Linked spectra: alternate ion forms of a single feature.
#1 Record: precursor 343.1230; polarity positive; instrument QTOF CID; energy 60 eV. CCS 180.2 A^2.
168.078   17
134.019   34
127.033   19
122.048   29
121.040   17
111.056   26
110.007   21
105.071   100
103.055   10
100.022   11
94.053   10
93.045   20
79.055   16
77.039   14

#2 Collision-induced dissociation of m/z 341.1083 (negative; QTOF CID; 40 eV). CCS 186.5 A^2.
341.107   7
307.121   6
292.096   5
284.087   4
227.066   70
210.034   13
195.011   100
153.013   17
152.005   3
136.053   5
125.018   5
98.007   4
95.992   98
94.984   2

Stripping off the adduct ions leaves 342.1157 from 343.1230 as [M+H]+; 342.1156 from 341.1083 as [M-H]-.
Identify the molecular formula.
C17H18N4O2S
Peak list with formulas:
from the [M+H]+ precursor, 122.048 C6H6N2O+, 121.040 C6H5N2O+, 111.056 C5H7N2O+, 105.071 C8H9+, 93.045 C5H5N2+
Top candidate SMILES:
Cc1cccc(Cc2nc(-c3c(N)n(C)c(=O)n(C)c3=O)cs2)c1
